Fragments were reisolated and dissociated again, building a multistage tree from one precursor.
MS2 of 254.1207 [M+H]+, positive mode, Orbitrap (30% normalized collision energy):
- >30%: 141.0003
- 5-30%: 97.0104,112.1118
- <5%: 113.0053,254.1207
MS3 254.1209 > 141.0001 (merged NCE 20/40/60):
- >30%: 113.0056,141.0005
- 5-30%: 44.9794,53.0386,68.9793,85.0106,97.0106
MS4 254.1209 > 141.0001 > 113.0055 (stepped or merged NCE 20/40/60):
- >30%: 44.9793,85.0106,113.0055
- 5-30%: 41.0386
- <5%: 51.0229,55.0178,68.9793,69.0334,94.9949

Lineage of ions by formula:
C13H20NO2S+ -(C7H15N)-> C6H5O2S+ -(CO)-> C5H5OS+
Formula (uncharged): C13H19NO2S. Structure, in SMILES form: CC1CCCC(C)N1Cc1ccc(C(=O)O)s1.
